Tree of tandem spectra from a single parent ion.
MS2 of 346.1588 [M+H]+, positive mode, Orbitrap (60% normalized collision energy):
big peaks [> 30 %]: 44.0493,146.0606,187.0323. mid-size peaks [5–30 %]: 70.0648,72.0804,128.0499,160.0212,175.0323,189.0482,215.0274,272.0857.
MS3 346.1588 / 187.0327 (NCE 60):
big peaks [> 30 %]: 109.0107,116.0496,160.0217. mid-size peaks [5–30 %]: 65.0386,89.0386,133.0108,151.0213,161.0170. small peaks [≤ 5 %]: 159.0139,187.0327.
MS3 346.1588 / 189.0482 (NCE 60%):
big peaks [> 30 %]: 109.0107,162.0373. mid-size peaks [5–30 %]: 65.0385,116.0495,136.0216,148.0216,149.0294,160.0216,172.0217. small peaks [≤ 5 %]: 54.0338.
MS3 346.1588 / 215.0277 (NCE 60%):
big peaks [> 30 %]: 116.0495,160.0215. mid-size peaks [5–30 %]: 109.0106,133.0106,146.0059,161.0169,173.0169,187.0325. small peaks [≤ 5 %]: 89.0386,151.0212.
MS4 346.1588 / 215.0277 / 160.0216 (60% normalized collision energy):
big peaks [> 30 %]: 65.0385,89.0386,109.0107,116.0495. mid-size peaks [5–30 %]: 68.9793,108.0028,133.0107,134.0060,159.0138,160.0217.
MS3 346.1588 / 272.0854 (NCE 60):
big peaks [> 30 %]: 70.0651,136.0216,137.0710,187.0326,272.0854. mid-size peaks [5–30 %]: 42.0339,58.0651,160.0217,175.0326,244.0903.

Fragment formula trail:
C18H24N3O2S+, minus C8H17NO2 gives C10H7N2S+
C18H24N3O2S+, minus C8H15NO2 gives C10H9N2S+
C18H24N3O2S+, minus C7H17NO gives C11H7N2OS+, minus C2HNO gives C9H6NS+
C18H24N3O2S+, minus C4H10O gives C14H14N3OS+
What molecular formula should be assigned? C18H23N3O2S
Structural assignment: CCCCOCCCN1CC(=O)C(c2nc3ccccc3s2)=C1N
State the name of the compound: (Chimeric precursor selection)
